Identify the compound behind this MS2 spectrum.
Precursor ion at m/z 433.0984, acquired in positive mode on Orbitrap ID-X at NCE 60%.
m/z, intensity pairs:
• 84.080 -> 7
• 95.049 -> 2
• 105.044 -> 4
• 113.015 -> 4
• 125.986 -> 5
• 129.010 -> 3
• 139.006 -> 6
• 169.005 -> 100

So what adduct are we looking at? [M+H]+. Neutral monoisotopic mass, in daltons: 432.0911. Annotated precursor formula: C21H22ClN2O4S+. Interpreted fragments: 169.005 C8H6ClO2+; 113.015 C6H6Cl+; 84.080 C5H10N+. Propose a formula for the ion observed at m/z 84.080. C5H10N+. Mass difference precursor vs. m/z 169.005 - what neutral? C13H16N2O2S. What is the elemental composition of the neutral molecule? C21H21ClN2O4S. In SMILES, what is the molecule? COc1ccc(Cl)cc1C(=O)N(CC1CCCO1)c1nc2c(OC)cccc2s1.
